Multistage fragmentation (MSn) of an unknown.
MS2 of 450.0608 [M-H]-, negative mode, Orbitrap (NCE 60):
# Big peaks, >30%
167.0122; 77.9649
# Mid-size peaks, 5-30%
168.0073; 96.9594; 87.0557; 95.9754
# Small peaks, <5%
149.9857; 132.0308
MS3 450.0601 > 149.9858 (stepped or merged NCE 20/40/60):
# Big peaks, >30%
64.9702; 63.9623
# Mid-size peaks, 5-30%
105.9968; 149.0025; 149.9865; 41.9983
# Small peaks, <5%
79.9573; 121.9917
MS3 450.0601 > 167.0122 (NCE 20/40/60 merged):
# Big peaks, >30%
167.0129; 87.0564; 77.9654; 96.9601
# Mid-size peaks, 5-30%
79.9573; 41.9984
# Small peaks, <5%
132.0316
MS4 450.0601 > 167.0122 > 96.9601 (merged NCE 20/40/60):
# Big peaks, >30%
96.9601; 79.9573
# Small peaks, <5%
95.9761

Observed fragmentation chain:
C13H17ClN7O7S- -(C7H16N4O7S)-> C6HClN3-
FORMULA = C13H18ClN7O7S
CLASS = Nucleosides, nucleotides, and analogues / Purine nucleosides
SMILES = CC(N)C(=O)NS(=O)(=O)OCC1OC(n2cnc3c(N)nc(Cl)nc32)C(O)C1O
NAME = Ascamycin
